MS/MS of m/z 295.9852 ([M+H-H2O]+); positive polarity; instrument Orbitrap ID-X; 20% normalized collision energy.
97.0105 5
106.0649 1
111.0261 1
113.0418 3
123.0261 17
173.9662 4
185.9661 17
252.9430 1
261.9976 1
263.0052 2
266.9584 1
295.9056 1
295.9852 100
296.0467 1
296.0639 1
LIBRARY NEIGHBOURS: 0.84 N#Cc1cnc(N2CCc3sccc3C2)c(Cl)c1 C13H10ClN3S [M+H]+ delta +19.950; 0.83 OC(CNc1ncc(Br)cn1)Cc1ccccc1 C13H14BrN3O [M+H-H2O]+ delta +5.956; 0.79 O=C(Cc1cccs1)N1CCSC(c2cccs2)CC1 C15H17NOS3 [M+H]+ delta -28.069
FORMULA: C11H12BrN3OS
PRECURSOR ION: C11H11BrN3S+
SMILES: Cc1ccsc1C(O)CNc1ncc(Br)cn1
